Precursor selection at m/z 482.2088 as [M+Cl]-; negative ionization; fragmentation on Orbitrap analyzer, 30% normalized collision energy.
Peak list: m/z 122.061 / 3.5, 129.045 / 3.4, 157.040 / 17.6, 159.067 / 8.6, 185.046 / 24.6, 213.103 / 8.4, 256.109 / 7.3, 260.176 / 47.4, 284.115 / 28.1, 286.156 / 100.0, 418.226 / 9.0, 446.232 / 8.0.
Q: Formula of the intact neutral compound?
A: C24H29N7O2
Q: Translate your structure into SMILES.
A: CCCC(NC(=O)Cc1ccc(-n2cnnn2)cc1)C(=O)Nc1cccc(N2CCCC2)c1
